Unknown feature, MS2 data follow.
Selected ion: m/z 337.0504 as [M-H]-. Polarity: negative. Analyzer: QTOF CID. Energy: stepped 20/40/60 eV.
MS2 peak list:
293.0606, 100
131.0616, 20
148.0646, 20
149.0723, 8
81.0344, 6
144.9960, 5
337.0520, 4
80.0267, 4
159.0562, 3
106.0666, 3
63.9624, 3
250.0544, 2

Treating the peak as [M-H]- leaves a neutral of 337.0504 + 1.0073 = 338.0577 Da.
Taking C14H14N2O6S from the 122 candidates at 10 ppm (+1.2 ppm error, RDBE 9).
MS2 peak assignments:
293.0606 C13H13N2O4S-, loss of carbon dioxide (CO2)
149.0723 C8H9N2O-, loss of C6H4O5S
148.0646 C8H8N2O-, loss of C6H5O5S
144.9960 C5H5O3S-, loss of C9H8N2O3
131.0616 C8H7N2-, loss of C6H6O6S
81.0344 C5H5O-, loss of C9H8N2O5S
80.0267 C5H4O-, loss of C9H9N2O5S
The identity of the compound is Cc1cccc(C(N)=O)c1NS(=O)(=O)c1cc(C(=O)O)oc1C, formula C14H14N2O6S.
